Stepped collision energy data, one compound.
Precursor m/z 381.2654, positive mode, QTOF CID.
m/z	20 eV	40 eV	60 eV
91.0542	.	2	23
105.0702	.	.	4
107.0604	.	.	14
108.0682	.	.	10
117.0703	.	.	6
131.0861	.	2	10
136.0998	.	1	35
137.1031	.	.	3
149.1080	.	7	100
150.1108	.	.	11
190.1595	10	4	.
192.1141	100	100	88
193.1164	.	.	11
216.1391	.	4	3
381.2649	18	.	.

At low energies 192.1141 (C10H14N3O+) dominates the spectrum; 149.1080 (C9H13N2+) does so at high energies.
ADDUCT: [M+H]+
FRAGMENTS: 192.1141 C10H14N3O+, 190.1595 C13H20N+, 149.1080 C9H13N2+, 136.0998 C8H12N2+, 107.0604 C6H7N2+, 91.0542 C7H7+
FORMULA: C23H32N4O
SMILES: C(CNC(=O)N1CCCC1C(CC)c1ccccc1)c1cn2c(n1)CCCC2
